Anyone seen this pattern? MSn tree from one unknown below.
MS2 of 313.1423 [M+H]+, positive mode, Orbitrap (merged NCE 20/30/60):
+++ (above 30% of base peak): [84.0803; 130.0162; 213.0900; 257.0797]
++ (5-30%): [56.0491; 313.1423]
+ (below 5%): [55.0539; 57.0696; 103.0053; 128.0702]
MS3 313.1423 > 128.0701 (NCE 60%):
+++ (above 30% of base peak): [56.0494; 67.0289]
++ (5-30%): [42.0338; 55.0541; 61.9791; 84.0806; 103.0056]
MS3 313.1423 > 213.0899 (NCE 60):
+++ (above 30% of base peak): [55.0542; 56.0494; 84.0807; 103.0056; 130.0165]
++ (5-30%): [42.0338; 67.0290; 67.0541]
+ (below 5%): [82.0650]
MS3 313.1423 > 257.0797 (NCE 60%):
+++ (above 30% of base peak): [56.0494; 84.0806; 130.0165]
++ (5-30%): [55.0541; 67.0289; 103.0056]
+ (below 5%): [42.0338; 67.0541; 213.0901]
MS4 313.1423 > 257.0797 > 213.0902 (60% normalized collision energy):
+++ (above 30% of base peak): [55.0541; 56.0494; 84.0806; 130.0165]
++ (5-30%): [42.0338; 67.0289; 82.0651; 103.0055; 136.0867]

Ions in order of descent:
C14H22ClN4O2+ -(C8H12ClN3)-> C6H10NO2+
C14H22ClN4O2+ -(C5H8O2)-> C9H14ClN4+
C14H22ClN4O2+ -(C4H8)-> C10H14ClN4O2+ -(CO2)-> C9H14ClN4+
FORMULA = C14H21ClN4O2
SMILES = CC(C)(C)OC(=O)N1CCC(Nc2cc(Cl)ncn2)CC1
